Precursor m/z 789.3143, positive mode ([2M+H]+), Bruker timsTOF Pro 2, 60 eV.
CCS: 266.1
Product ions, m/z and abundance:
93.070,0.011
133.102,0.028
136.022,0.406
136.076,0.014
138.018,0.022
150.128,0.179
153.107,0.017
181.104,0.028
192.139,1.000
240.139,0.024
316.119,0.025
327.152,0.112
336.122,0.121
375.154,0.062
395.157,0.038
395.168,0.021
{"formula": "C20H24F2N2O2S", "rdbe": "9", "smiles": "CC(=O)NC12CC3CC(C1)CC(C(=O)Nc1ccccc1SC(F)F)(C3)C2"}
